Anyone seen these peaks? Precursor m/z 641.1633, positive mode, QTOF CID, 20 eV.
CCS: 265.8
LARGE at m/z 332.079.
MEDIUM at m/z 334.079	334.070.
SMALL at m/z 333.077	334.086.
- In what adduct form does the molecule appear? [2M+Na]+
- Give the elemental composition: C14H16ClN3O3
- Rings/DBs: 8
